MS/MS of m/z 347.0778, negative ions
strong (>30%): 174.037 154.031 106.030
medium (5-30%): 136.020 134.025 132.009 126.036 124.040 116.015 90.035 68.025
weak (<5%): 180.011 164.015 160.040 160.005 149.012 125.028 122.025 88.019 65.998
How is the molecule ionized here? [M-H]-. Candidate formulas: C13H12F4N4O3 (+1.5 ppm), C10H14ClFN8O3 (-3.1 ppm), C15H21FO4S2 (-4.2 ppm); 109 CHNOPSFCl formulas within 10 ppm. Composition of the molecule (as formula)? C13H12F4N4O3. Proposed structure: CC(C(=O)Nc1ccc(OC(F)F)cc1OC(F)F)n1cncn1. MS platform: Bruker timsTOF Pro 2. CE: 60 eV. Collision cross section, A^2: 170.2.
